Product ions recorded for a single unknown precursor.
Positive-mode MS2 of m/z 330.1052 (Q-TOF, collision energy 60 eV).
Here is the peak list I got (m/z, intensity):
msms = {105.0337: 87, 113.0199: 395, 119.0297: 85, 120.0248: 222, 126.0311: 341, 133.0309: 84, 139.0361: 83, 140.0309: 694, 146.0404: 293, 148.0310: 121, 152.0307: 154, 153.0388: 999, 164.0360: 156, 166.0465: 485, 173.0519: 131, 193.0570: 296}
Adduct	[M+H]+
Neutral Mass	329.0976
Precursor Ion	C17H14F2N3O2+
Fragments	193.0570 C10H7F2N2+, 146.0404 C9H5FN+, 113.0199 C6H3F2+
Diagnostic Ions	105.0337 = benzoyl
Formula	C17H13F2N3O2
Rdbe	12
Groups	amide, benzene ring, pyrazole, aryl fluoride
Smiles	NC(=O)c1ccccc1OCc1ccn(-c2ccc(F)cc2F)n1
